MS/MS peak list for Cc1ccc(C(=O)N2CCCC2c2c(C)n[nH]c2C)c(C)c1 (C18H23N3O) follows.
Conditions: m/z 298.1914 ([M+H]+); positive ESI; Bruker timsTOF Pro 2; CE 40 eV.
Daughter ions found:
(77.0397,29) C6H5+ / (79.0552,40) / (103.0550,30) C8H7+ / (105.0706,392) C8H9+ / (133.0656,999) C9H9O+ / (149.1082,51) C9H13N2+
